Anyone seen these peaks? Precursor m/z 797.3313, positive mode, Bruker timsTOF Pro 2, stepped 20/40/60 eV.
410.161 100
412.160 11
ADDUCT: [2M+Na]+
NEUTRAL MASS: 387.1714
FORMULA: C21H26ClN3O2
PRECURSOR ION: C42H52Cl2N6NaO4+
